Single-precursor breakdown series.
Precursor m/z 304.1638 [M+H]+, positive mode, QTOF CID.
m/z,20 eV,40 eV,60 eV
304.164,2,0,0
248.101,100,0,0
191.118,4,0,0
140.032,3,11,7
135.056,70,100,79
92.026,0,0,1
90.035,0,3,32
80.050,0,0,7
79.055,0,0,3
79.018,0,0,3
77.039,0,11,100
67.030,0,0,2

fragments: 248.101 C10H13F3N3O+; 140.032 C4H5F3NO+; 135.056 C7H7N2O+
formula: C14H20F3N3O
smiles: CN(CC(F)(F)F)C(=O)c1cc(C2CC2)n(C(C)(C)C)n1
name: 1-tert-butyl-5-cyclopropyl-N-methyl-N-(2,2,2-trifluoroethyl)-1H-pyrazole-3-carboxamide
